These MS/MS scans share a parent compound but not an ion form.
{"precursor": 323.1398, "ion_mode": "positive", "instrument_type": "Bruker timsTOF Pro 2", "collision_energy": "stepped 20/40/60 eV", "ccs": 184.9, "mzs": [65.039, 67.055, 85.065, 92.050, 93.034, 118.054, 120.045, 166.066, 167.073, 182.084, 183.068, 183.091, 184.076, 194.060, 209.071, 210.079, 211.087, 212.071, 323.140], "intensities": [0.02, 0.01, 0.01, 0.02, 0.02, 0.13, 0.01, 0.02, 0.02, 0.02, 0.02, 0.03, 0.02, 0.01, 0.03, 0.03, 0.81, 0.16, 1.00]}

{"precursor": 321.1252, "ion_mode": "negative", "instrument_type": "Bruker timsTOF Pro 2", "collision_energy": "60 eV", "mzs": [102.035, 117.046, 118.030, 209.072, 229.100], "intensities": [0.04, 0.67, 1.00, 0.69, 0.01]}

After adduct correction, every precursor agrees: 322.1325 from 323.1398 as [M+H]+; 322.1325 from 321.1252 as [M-H]-.
Formula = C19H18N2O3
Fragments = from the [M+H]+ precursor, 211.087 C13H11N2O+, 209.071 C13H9N2O+, 183.091 C12H11N2+
Name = N-[4-(1,3-benzoxazol-2-yl)phenyl]oxane-4-carboxamide
Smiles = O=C(Nc1ccc(-c2nc3ccccc3o2)cc1)C1CCOCC1
